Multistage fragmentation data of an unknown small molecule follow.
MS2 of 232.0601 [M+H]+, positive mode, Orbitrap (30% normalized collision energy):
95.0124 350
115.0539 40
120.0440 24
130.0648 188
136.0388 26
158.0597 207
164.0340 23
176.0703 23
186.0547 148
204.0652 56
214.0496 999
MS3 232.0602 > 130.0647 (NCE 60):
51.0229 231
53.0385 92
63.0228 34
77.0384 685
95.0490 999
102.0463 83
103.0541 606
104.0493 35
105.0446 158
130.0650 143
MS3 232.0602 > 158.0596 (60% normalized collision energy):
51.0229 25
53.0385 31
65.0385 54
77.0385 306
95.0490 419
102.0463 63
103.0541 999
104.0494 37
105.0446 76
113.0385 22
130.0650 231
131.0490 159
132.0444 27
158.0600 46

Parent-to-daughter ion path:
C12H10NO4+ -(C2H2O3)-> C10H8NO+
Formula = C12H9NO4
Name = 3-(furan-2-amido)benzoic acid
Smiles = O=C(O)c1cccc(NC(=O)c2ccco2)c1
